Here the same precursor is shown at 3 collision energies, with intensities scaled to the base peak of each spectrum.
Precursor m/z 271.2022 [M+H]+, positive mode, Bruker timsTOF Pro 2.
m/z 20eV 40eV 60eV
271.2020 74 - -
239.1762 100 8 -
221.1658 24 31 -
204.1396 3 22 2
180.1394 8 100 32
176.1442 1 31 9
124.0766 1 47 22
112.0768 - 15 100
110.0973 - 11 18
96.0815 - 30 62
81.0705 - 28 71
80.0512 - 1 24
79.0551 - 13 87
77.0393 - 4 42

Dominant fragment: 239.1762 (C13H23N2O2+) at low energy, 112.0768 (C6H10NO+) at high energy.
Proposed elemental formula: C14H26N2O3
Structure, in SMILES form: C1N(CC2(OC)CCCC2)CCCC1(O)CC(N)=O
